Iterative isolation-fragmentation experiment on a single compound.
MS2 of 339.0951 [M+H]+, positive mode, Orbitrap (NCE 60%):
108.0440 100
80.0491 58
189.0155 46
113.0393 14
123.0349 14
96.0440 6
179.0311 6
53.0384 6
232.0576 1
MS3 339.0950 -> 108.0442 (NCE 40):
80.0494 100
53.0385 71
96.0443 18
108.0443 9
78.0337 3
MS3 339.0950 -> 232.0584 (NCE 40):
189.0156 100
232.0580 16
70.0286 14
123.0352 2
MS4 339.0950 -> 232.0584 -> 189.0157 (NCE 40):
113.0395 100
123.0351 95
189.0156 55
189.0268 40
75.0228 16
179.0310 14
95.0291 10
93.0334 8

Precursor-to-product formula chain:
C16H14F3N2O3+ -(C10H8F3NO2)-> C6H6NO+
C16H14F3N2O3+ -(C6H5NO)-> C10H9F3NO2+ -(C2H5N)-> C8H4F3O2+
Formula: C16H13F3N2O3
Smiles: c12cccnc1OCCN(C(=O)c1ccc(OC(F)(F)F)cc1)C2
